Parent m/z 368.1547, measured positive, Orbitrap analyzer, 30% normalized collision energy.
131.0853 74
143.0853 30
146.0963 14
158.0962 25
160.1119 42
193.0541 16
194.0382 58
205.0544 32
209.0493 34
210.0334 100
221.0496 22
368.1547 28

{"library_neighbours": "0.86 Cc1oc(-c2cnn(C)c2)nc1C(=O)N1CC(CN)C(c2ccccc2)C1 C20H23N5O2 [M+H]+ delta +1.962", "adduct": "[M+H]+", "neutral_mass": "367.1467", "formula": "C19H21N5OS", "fragments": "221.0496 C9H9N4OS+, 209.0493 C8H9N4OS+, 205.0544 C9H9N4S+, 194.0382 C8H8N3OS+, 160.1119 C11H14N+, 158.0962 C11H12N+, 143.0853 C11H11+, 131.0853 C10H11+", "groups": "amide, primary amine, benzene ring, pyrrolidine, pyrazole, thiazole", "smiles": "Cn1cc(-c2nc(C(=O)N3CC(CN)C(c4ccccc4)C3)cs2)cn1"}
